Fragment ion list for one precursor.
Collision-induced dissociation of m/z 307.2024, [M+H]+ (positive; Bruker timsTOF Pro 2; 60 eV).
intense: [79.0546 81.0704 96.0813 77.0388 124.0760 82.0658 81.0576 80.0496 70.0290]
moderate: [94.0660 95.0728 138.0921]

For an [M+H]+ ion, the uncharged species has mass 307.2024 - 1.0073 = 306.1951 Da.
Elemental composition C17H26N2O3 (+2.6 ppm, RDBE 6), picked from 14 formulas within 10 ppm.
Proposed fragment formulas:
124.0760 C7H10NO+, loss of C10H17NO2
96.0813 C6H10N+, loss of C11H17NO3
82.0658 C5H8N+, loss of C12H19NO3
81.0704 C6H9+, loss of C11H18N2O3
81.0576 C5H7N+, loss of C12H20NO3
79.0546 C6H7+, loss of C11H20N2O3
77.0388 C6H5+, loss of C11H22N2O3
Assigned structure CCC(C(=O)N1CCOC2CCCCC21)c1c(C)noc1C; molecular formula C17H26N2O3.
